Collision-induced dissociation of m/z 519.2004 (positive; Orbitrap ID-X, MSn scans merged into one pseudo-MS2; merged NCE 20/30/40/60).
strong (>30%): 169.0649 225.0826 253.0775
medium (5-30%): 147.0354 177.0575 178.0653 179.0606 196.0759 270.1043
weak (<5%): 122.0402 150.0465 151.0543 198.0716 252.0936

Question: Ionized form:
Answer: [M+H]+
Question: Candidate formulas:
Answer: C31H31FO4S (+0.8 ppm), C26H26F4N4O3 (-1.9 ppm), C18H28ClFN10O5 (+2.8 ppm), C19H32F6O9 (-3.7 ppm), C23H36ClFN4O2S2 (-4.1 ppm); 203 CHNOPSFCl formulas within 5 ppm
Question: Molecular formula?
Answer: C26H26F4N4O3
Question: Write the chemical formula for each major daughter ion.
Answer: 253.0775 C15H10FN2O+; 225.0826 C14H10FN2+; 178.0653 C13H8N+; 147.0354 C8H4FN2+; 122.0402 C7H5FN+
Question: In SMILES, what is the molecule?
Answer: NC(=O)C(CC1CC1)C(CCC(F)(F)F)C(=O)NC1N=C(c2ccccc2)c2cccc(F)c2NC1=O
